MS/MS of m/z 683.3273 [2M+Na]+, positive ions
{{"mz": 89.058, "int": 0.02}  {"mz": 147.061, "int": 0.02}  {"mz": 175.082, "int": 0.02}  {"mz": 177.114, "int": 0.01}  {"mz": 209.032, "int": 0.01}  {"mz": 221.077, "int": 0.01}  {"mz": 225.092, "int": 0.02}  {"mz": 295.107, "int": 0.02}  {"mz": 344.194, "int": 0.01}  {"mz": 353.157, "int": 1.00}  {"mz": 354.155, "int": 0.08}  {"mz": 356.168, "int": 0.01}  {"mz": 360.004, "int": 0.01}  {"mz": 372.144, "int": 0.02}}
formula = C17H22N4O3
smiles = CCOc1ncccc1CNC(=O)N1CCCC1c1cc(C)no1
instrument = Bruker timsTOF Pro 2
collision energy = stepped 20/40/60 eV
ccs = 251.9
